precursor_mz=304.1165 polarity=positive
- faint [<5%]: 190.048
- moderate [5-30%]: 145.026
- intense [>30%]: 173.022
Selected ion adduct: [M+H]+
Monoisotopic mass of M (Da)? 303.1082
Possible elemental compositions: C9H20ClF2N5S (-1.2 ppm), C14H16F3NO3 (+3.3 ppm), C14H19F2NO2S (-4.1 ppm), C17H15F2NO2 (+7.1 ppm), C9H14F5N5O (-8.7 ppm); 42 CHNOPSFCl formulas within 10 ppm
Formula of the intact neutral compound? C14H16F3NO3
Key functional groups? carboxylic acid, amide, benzene ring, trifluoromethyl
Elucidated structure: C(=O)(O)CCN(C(=O)c1ccc(C(F)(F)F)cc1)C(C)C
Instrument: Bruker timsTOF Pro 2
Energy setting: 40 eV
CCS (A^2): 166.8
